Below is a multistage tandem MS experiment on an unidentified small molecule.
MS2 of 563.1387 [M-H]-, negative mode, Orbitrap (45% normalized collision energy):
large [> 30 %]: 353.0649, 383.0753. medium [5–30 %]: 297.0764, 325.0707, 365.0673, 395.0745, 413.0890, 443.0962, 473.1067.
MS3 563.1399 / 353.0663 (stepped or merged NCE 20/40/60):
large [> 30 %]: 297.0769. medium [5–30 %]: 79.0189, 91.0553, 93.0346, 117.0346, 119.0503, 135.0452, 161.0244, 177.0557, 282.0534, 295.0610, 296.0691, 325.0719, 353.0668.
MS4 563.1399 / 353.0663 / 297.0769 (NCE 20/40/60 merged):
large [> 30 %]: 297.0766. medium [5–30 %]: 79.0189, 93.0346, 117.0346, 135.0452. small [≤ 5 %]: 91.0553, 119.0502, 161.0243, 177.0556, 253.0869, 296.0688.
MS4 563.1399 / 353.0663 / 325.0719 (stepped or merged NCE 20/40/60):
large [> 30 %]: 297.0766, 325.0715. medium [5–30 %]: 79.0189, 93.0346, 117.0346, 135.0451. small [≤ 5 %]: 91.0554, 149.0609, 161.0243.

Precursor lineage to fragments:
C26H27O14-, minus C7H14O7 gives C19H13O7-, minus C2O2 gives C17H13O5-
C26H27O14-, minus C7H14O7 gives C19H13O7-, minus CO gives C18H13O6-
Q: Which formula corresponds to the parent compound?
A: C26H28O14
Q: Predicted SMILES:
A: O=c1cc(-c2ccc(O)cc2)oc2c(C3OC(CO)C(O)C(O)C3O)c(O)c(C3OCC(O)C(O)C3O)c(O)c12
Q: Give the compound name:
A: isoschaftoside
